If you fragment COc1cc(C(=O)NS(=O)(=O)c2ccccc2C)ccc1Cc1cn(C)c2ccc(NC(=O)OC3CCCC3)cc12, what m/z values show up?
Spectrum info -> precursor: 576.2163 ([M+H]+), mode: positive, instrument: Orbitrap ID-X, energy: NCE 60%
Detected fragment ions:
major (above 30% of base peak): m/z 119.0490 [C8H7O+]	159.0916 [C10H11N2+]	185.0708 [C11H9N2O+]	265.1331 [C17H17N2O+]
moderate (5-30%): m/z 91.0540 [C7H7+]	109.0646 [C7H9O+]	137.0597 [C8H9O2+]	145.0760 [C9H9N2+]	146.0599 [C9H8NO+]	146.0837 [C9H10N2+]	147.0439 [C9H7O2+]	160.0993 [C10H12N2+]	203.0813 [C11H11N2O2+]	204.0892 [C11H12N2O2+]	233.1072 [C16H13N2+]	249.1026	250.1100	264.1256	291.1126 [C18H15N2O2+]	319.1075 [C19H15N2O3+]
